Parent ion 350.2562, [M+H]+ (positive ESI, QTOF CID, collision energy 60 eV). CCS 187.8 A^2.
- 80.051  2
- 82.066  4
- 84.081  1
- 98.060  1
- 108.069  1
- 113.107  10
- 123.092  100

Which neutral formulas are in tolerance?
C16H36N3O3P (-1.4 ppm), C17H36ClN3O2 (-2.0 ppm), C18H31N5O2 (+3.3 ppm), C13H29F2N9 (-7.1 ppm), C17H35NO6 (+7.1 ppm); 10 CHNOPSFCl formulas within 10 ppm
Formula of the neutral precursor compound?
C18H31N5O2
Equivalents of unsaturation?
6
Structure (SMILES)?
Cc1n[nH]c(C)c1C(C)C(=O)N1CCN(C(C)C(=O)NC(C)C)CC1
What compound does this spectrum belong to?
2-{4-[2-(3,5-dimethyl-1H-pyrazol-4-yl)propanoyl]piperazin-1-yl}-N-(propan-2-yl)propanamide
